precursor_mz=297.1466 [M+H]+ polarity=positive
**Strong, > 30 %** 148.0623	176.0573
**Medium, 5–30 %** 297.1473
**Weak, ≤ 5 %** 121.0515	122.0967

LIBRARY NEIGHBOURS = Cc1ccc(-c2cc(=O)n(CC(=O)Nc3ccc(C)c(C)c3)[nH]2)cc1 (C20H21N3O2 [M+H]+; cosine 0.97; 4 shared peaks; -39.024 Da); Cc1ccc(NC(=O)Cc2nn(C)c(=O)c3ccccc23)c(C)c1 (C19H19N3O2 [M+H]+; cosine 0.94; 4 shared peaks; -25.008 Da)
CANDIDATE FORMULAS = C13H25ClO5 (+0.9 ppm), C15H16N6O (+2.6 ppm), C11H24N2O5S (-4.3 ppm), C14H26ClFOS (+5.5 ppm), C14H23F3OS (-9.6 ppm); 32 CHNOPSFCl formulas within 10 ppm
FORMULA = C15H16N6O
PRECURSOR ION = C15H17N6O+
NAME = N-(2-ethylphenyl)-2-({[1,2,4]triazolo[4,3-a]pyrazin-8-yl}amino)acetamide
SMILES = CCc1ccccc1NC(=O)CNc1nccn2cnnc12
INSTRUMENT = Bruker timsTOF Pro 2
COLLISION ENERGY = 20 eV
CCS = 172.4
